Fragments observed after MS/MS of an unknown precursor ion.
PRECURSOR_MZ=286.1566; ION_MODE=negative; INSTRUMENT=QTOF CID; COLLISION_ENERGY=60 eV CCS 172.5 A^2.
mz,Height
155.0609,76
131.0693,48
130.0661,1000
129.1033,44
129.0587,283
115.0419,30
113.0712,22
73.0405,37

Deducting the [M-H]- adduct from the precursor gives 286.1566 + 1.0073 = 287.1639 Da.
Tolerance 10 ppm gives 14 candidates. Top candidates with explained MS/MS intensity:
C9H21N9S -0.6 ppm, 92%
C7H23FN7O2P +1.4 ppm, 98%
C16H21N3O2 +1.7 ppm, 100%
C13H22FN3O3 -2.2 ppm, 10%
C9H18FN9O +7.1 ppm, 100%
Result: C16H21N3O2 (+1.7 ppm, RDBE 8). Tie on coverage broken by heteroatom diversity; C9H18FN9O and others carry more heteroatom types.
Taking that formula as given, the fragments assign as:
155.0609 C10H7N2-, loss of C6H13NO2
130.0661 C9H8N-, loss of C7H12N2O2
129.1033 C6H13N2O-, loss of C10H7NO
129.0587 C9H7N-, loss of C7H13N2O2
115.0419 C8H5N-, loss of C8H15N2O2
73.0405 C2H5N2O-, loss of C14H15NO
Here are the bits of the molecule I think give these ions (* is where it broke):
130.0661 *c1c(C)[nH]c2ccccc12
129.1033 *NCC(=O)NC(C)(C)C
129.0587 *c1c(C)[nH]c2ccccc12
115.0419 *c1[nH]c2ccccc2c1*
Note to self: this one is Cc1[nH]c2ccccc2c1C(=O)NCC(=O)NC(C)(C)C, C16H21N3O2.
